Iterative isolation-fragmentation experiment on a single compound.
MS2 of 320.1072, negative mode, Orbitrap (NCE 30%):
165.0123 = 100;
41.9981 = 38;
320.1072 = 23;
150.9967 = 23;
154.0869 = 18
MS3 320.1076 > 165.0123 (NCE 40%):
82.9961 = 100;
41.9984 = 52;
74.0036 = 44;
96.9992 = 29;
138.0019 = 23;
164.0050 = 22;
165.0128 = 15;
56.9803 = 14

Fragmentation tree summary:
C15H18N3O3S- -(C8H13NO2)-> C7H5N2OS-
Q: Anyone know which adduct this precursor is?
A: [M-H]-
Q: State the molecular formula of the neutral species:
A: C15H19N3O3S
Q: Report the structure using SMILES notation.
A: O=C(Cn1cnc2sccc2c1=O)NCC1(O)CCCCC1
